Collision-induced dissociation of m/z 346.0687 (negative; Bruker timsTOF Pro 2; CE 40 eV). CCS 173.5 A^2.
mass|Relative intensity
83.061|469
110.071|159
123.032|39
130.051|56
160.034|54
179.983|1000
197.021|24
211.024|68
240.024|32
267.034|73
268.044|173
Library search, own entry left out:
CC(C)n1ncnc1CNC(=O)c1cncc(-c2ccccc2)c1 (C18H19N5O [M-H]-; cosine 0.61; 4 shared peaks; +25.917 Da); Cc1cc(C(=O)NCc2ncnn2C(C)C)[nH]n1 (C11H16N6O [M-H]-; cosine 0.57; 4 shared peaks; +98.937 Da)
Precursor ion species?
[M-H]-
What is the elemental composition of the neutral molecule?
C13H13ClF3N5O
What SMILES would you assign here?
FC(F)(F)c1cnc(C(=O)NCc2ncnn2C(C)C)c(Cl)c1
